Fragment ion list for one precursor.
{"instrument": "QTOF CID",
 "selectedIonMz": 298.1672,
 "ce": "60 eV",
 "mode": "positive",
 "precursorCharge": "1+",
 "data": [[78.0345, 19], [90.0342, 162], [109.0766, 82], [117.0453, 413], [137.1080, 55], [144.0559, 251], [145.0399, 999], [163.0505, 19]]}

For [M+H]+ the neutral molecule weighs 298.1672 - 1.0073 = 297.1599.
19 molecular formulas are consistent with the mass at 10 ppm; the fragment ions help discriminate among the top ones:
C8H21ClFN9 +2.3 ppm, 51%
C16H19N5O +3.2 ppm, 100%
C8H23N7O3S +5.4 ppm, 63%
C11H19F4N5 +7.6 ppm, 58%
C16H19N5O (+3.2 ppm, RDBE 10) gives the best fit to the product ions.
Fragment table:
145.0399 C8H5N2O+, loss of C8H15N3
144.0559 C8H6N3+, loss of C8H14N2O
137.1080 C8H13N2+, loss of C8H7N3O
117.0453 C7H5N2+, loss of C9H15N3O
109.0766 C6H9N2+, loss of C10H11N3O
90.0342 C6H4N+, loss of C10H16N4O
Structural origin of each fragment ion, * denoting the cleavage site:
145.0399 *C(=O)c1cn2ccccc2n1
137.1080 *CCCn1nc(C)cc1C
117.0453 *c1cn2ccccc2n1
109.0766 *Cn1nc(C)cc1C
Which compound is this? N-[3-(3,5-dimethyl-1H-pyrazol-1-yl)propyl]imidazo[1,2-a]pyridine-2-carboxamide, C16H19N5O, SMILES Cc1cc(C)n(CCCNC(=O)c2cn3ccccc3n2)n1.
